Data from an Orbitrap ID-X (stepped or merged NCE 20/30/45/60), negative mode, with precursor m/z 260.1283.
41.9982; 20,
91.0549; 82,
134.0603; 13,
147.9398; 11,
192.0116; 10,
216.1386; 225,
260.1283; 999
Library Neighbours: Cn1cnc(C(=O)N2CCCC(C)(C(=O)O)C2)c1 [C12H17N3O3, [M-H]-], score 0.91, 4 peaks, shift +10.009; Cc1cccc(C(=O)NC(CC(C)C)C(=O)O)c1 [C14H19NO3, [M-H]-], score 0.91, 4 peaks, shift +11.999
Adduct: [M-H]-
Candidate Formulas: C10H20ClN5O (-0.2 ppm), C9H20N5O2P (+0.4 ppm), C8H16FN7O2 (+2.4 ppm), C15H19NO3 (-3.5 ppm); 6 CHNOPSFCl formulas within 5 ppm
Formula: C15H19NO3
Fragments: 216.1386 C14H18NO-, 91.0549 C7H7-
Smiles: Cc1ccccc1C(=O)NC1(C(=O)O)CCCCC1
